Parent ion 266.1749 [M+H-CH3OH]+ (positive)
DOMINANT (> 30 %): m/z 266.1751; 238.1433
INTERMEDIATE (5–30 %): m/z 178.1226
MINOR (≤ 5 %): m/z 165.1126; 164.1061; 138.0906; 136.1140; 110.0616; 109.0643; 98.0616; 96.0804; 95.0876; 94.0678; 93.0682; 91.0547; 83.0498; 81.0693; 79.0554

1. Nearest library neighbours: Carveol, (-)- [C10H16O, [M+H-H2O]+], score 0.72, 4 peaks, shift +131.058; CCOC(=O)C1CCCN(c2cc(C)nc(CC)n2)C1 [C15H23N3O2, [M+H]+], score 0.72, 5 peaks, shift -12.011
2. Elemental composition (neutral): C16H27NO4
3. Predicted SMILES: COCCC1(C(=O)N2CCCC(CCC(=O)O)C2)CCC1
4. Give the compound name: 3-{1-[1-(2-methoxyethyl)cyclobutanecarbonyl]piperidin-3-yl}propanoic acid
5. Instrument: Bruker timsTOF Pro 2
6. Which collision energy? 20/40/60 eV combined
7. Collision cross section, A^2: 159.4
